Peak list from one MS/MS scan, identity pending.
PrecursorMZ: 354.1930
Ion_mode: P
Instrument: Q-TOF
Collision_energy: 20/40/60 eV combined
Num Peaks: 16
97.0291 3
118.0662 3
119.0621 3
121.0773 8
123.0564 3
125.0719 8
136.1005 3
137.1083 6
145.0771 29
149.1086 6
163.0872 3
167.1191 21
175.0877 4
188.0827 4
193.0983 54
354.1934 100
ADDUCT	[M+H]+
FORMULA	C19H23N5O2
SMILES	Cc1ccc2[nH]c(CNC(=O)C3CCOC3c3nccn3CC)nc2c1
NAME	(2R,3R)-2-(1-ethyl-1H-imidazol-2-yl)-N-[(5-methyl-1H-1,3-benzodiazol-2-yl)methyl]oxolane-3-carboxamide
